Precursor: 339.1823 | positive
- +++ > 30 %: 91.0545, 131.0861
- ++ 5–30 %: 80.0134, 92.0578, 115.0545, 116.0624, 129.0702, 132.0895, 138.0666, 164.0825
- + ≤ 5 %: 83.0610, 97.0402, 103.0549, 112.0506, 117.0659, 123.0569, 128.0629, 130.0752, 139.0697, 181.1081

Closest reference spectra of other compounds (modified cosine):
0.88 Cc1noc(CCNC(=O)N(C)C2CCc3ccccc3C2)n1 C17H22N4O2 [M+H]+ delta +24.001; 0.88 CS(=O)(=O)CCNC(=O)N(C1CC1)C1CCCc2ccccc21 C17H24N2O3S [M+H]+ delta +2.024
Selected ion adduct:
[M+H]+
Top-ranked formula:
C19H22N4O2
Which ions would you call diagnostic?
91.0545 = benzyl/tropylium
Compound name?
6-[4-(1,2,3,4-tetrahydronaphthalene-1-carbonyl)piperazin-1-yl]-2,3-dihydropyridazin-3-one
Write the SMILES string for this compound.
O=C(C1CCCc2ccccc21)N1CCN(c2ccc(=O)[nH]n2)CC1
MS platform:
Bruker timsTOF Pro 2
CE:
60 eV
Collision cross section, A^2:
178.7
